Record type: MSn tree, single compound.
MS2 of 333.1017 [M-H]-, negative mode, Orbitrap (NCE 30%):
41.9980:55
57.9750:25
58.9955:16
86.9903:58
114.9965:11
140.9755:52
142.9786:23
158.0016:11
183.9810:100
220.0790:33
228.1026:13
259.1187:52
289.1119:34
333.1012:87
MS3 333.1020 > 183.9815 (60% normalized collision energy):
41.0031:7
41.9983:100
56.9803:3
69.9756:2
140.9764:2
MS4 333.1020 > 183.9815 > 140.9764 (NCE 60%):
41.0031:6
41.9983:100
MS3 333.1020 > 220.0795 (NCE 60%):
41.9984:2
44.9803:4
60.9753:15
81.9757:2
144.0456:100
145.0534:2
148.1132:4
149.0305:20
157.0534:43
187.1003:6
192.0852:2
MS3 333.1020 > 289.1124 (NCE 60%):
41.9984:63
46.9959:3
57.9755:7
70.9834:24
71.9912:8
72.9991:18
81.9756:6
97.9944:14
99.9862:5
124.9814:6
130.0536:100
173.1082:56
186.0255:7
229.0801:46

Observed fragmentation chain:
C15H17N4O3S- -(C10H15N)-> C5H2N3O3S- -(CHNO)-> C4HN2O2S-
C15H17N4O3S- -(C3H3N3O2)-> C12H14NOS-
C15H17N4O3S- -(CO2)-> C14H17N4OS-
FORMULA: C15H18N4O3S
SMILES: CCCCc1ccc(NC(=O)CSc2n[nH]c(=O)[nH]c2=O)cc1
